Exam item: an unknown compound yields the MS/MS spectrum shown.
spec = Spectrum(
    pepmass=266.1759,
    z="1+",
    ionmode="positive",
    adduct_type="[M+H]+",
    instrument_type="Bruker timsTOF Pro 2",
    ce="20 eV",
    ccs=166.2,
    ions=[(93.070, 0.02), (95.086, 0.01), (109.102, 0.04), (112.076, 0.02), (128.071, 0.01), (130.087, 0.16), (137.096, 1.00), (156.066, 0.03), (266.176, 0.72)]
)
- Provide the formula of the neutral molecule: C15H23NO3
- Structure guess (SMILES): CC1CCC(=CC(=O)N2CCC(C(=O)O)CC2)CC1
- Name: 1-[2-(4-methylcyclohexylidene)acetyl]piperidine-4-carboxylic acid
